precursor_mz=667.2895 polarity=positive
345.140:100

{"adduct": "[2M+Na]+", "formula": "C14H21F3N2O3", "instrument": "Bruker timsTOF Pro 2", "collision_energy": "stepped 20/40/60 eV", "ccs": "233.0"}
